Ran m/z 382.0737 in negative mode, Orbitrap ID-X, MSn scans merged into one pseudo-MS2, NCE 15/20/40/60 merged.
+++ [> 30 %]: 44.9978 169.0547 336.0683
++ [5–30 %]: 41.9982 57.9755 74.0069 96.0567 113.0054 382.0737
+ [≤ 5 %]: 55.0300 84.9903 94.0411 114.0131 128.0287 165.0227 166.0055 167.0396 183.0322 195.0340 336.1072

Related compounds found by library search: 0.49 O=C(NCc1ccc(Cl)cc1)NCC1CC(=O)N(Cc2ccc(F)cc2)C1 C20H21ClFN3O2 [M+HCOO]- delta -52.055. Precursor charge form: [M+HCOO]-. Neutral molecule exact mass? 337.0764. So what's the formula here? C14H16ClN5OS. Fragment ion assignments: 336.0683 C14H15ClN5OS-; 195.0340 C7H7N4OS-; 169.0547 C6H9N4S-; 128.0287 C4H6N3S-; 113.0054 C3H3N3S-; 96.0567 C4H6N3-; 55.0300 C2H3N2-; 41.9982 CNO-. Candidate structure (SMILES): Cc1nnc(N2CC(NC(=O)NCc3ccc(Cl)cc3)C2)s1.
